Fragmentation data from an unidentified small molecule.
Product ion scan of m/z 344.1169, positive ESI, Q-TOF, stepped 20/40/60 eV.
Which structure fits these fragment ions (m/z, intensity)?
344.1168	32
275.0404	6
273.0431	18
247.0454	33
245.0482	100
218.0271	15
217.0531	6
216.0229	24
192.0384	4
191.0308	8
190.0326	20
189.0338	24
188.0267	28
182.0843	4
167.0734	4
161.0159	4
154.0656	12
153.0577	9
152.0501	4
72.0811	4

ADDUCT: [M+H]+
NEUTRAL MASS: 343.1088
PRECURSOR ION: C18H19ClN3O2+
FRAGMENTS: 245.0482 C13H10ClN2O+; 216.0229 C12H7ClNO+; 188.0267 C11H7ClN+
FORMULA: C18H18ClN3O2
RDBE: 11
GROUPS: amide; benzene ring; pyridine; aryl chloride
SMILES: O=C(CNC(=O)c1cncc(-c2ccc(Cl)cc2)c1)NCC1CC1
